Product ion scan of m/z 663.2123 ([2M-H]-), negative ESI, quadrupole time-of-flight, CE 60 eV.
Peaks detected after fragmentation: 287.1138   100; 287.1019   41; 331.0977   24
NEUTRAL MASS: 332.1096
FORMULA: C13H15F3N4O3
